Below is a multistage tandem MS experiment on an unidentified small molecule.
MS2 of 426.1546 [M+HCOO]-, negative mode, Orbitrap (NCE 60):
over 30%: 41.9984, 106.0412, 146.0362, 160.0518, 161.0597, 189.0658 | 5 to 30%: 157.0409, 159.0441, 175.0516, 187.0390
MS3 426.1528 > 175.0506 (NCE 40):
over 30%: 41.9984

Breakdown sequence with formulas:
C19H20N7O5- -(C10H13N5O3)-> C9H7N2O2-
Determine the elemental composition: C18H19N7O3. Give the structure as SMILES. COc1ccc(NC(=O)NCc2cccc(C(N)=O)c2)cc1-n1nnnc1C.
